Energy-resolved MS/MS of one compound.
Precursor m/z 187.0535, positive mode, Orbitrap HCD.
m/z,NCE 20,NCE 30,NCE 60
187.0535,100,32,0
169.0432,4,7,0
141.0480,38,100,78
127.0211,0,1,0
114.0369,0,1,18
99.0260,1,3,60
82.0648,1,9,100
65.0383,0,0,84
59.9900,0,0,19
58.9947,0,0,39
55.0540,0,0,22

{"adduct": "[M+H]+", "fragments": "141.0480 C6H9N2S+, 114.0369 C5H8NS+", "formula": "C7H10N2O2S", "smiles": "CC(C)c1sc(N)nc1C(=O)O"}
